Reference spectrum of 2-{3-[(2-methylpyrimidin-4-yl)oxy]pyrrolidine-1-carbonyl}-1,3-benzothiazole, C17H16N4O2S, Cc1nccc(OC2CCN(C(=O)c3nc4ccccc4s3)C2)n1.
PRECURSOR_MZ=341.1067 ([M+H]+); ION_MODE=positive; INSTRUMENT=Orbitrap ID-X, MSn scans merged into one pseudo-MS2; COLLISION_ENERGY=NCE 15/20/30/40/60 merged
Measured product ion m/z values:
341.107:19.6% "C17H17N4O2S+" | 231.059:68.5% "C12H11N2OS+" | 180.011:100.0% | 152.016:32.3% | 136.021:3.7% "C7H6NS+" | 134.006:55.0% "C7H4NS+" | 111.055:30.2% "C5H7N2O+" | 96.044:6.5% "C5H6NO+" | 90.034:11.1% | 70.029:12.9% "C3H4NO+" | 63.023:9.9% | 42.034:11.8% "C2H4N+"
